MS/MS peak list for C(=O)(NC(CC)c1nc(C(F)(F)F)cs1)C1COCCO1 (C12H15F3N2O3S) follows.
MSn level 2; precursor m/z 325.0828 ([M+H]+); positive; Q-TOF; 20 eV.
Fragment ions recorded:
mz=87.0441 int=0.15
mz=132.0659 int=0.07
mz=144.1025 int=0.07
mz=194.0253 int=1.00
mz=196.0214 int=0.05
mz=211.0517 int=0.23
mz=297.0879 int=0.05
mz=325.0832 int=0.47
Collision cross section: 166.3
